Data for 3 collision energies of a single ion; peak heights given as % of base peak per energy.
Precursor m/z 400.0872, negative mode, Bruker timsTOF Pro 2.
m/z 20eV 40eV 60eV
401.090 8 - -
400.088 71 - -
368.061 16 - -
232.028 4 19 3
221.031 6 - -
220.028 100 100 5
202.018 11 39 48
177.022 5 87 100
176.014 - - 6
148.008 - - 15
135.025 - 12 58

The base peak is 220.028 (C10H7ClN3O-) when the collision energy is low and 177.022 (C9H6ClN2-) when it is high.
Adduct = [M-H]-
Fragments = 368.061 C19H12ClFN3O2-, 232.028 C11H7ClN3O-, 220.028 C10H7ClN3O-, 202.018 C10H5ClN3-, 177.022 C9H6ClN2-, 135.025 C8H4FO-
Formula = C20H17ClFN3O3
Smiles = COC(=O)C(CNC(=O)c1c[nH]nc1-c1ccc(Cl)cc1)c1ccc(F)cc1
